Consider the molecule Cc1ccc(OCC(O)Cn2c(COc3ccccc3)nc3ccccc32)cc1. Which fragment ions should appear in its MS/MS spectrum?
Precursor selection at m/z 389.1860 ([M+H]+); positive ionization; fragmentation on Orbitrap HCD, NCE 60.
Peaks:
{"mz": 119.0851, "int": 126} "C9H11+"
{"mz": 121.0644, "int": 164} "C8H9O+"
{"mz": 131.0601, "int": 551} "C8H7N2+"
{"mz": 132.0679, "int": 847} "C8H8N2+"
{"mz": 133.0757, "int": 1000} "C8H9N2+"
{"mz": 145.0759, "int": 218} "C9H9N2+"
{"mz": 146.0836, "int": 829} "C9H10N2+"
{"mz": 147.0801, "int": 229} "C10H11O+"
{"mz": 157.0762, "int": 111} "C10H9N2+"
{"mz": 171.0914, "int": 119} "C11H11N2+"
{"mz": 189.1022, "int": 998} "C11H13N2O+"
{"mz": 221.1075, "int": 108} "C15H13N2+"
